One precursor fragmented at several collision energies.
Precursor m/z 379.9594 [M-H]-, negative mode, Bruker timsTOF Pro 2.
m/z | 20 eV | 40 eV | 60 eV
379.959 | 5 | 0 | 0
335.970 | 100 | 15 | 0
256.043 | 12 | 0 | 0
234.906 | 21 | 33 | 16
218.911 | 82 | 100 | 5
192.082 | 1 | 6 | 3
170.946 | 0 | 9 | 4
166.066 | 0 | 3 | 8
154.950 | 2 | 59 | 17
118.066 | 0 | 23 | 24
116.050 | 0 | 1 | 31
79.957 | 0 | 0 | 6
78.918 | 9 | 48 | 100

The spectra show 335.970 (C14H11BrNO2S-) as the strongest signal at low energy, with 78.918 (Br-) taking its place at high energy.
{"formula": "C15H12BrNO4S", "smiles": "O=C(O)c1cccc2c1N(S(=O)(=O)c1ccc(Br)cc1)CC2"}
